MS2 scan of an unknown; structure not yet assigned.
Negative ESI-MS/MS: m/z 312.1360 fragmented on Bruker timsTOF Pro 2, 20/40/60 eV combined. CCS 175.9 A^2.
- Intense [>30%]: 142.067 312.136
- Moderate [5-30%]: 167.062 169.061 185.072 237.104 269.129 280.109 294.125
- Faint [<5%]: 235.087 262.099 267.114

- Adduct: [M-H]-
- Neutral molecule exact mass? 313.1426
- Which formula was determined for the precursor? C17H18N3O3-
- Assign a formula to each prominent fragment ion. 294.125 C17H16N3O2-; 280.109 C16H14N3O2-; 269.129 C16H17N2O2-; 237.104 C15H13N2O-; 185.072 C11H9N2O-; 169.061 C7H9N2O3-; 167.062 C11H7N2-; 142.067 C10H8N-
- Losses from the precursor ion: H2O (water) to 294.125, CH4O (methanol) to 280.109, CHNO (isocyanic acid) to 269.129
- Best-fit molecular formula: C17H19N3O3
- Total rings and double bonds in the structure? 10
- What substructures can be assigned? amide; methoxy; benzene ring; pyrrolidine
- Connectivity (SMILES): COC1CC(C(N)=O)N(C(=O)c2ccc(-c3ccccc3)[nH]2)C1
